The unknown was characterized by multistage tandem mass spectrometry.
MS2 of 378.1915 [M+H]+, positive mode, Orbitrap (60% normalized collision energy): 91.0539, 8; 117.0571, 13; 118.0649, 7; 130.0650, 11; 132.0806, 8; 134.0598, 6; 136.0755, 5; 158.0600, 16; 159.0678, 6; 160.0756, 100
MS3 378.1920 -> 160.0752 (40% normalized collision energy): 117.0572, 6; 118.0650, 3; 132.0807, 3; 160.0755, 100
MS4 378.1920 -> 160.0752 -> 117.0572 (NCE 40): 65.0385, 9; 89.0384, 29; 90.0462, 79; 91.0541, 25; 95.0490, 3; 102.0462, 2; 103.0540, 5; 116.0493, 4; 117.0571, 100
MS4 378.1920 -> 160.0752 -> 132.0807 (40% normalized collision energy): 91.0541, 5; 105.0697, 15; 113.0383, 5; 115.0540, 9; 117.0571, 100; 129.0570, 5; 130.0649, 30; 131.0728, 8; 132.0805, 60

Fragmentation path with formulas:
C21H24N5O2+ -(C11H14N4O)-> C10H10NO+ -(C2H3O)-> C8H7N+
C21H24N5O2+ -(C11H14N4O)-> C10H10NO+ -(CO)-> C9H10N+
Q: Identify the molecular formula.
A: C21H23N5O2
Q: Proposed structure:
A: Cc1ccc(-n2cc(C(=O)N3CCN(c4cccc(OC)c4)CC3)nn2)cc1
